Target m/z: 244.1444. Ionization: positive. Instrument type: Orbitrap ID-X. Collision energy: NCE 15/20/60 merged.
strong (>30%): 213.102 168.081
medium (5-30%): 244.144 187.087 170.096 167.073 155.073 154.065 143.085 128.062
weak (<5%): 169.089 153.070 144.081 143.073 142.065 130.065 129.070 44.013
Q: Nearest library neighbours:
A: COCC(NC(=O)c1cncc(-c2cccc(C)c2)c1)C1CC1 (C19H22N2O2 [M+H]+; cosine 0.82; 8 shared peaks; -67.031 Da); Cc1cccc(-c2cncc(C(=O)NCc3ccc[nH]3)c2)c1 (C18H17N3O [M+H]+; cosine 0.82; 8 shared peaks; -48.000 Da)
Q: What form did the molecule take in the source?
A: [M+H]+
Q: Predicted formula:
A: C14H17N3O
Q: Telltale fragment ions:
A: 130.065 = indolylmethyl (quinolinium)
Q: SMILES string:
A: CNC1CCc2[nH]c3ccc(C(N)=O)cc3c2C1
Q: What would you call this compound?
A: Frovatriptan
